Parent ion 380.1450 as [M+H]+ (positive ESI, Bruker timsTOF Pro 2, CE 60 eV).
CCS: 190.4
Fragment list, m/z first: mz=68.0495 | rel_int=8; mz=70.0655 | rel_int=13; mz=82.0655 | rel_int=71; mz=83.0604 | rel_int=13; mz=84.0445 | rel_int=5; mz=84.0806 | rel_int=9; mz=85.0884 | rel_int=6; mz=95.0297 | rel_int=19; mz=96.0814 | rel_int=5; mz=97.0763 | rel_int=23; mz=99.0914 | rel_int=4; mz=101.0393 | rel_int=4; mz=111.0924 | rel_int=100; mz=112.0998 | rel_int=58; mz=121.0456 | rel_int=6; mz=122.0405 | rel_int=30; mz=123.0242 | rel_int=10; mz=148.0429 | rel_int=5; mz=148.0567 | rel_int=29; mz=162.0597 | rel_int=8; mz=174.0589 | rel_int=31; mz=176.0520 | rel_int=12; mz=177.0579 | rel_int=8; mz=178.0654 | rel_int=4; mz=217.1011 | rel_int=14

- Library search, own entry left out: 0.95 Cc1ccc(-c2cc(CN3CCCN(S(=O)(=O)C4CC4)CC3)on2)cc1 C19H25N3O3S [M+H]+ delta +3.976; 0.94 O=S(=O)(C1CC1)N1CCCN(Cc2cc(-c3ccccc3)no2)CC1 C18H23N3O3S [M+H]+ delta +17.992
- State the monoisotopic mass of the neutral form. 379.1366
- What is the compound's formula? C18H22FN3O3S
- What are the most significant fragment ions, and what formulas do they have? 112.0998 C6H12N2+, 111.0924 C6H11N2+, 82.0655 C5H8N+
- Best-matching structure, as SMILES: O=S(=O)(C1CC1)N1CCCN(Cc2cc(-c3ccc(F)cc3)no2)CC1
